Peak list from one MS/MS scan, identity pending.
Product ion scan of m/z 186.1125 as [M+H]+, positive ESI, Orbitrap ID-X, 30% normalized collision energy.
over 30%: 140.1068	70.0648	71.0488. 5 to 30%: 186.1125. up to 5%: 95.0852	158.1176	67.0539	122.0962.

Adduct [M+H]+ -> M = 186.1125 - 1.0073 = 185.1052 Da
The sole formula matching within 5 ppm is C9H15NO3, at +0.2 ppm with RDBE 3.
Breaking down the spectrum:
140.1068 C8H14NO+, loss of formic acid (or H2O + CO) (CH2O2)
95.0852 C7H11+, loss of C2H5NO3
71.0488 C4H7O+, loss of C5H9NO2
70.0648 C4H8N+, loss of C5H8O3; pyrrolinium (proline/pyrrolidine immonium)
Putative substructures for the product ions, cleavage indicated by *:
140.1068 *C1NCCC1C1CCCO1
71.0488 *C1CCCO1
70.0648 *C1CCNC1*
Everything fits O=C(O)C1NCCC1C1CCCO1, a C9H15NO3 molecule.
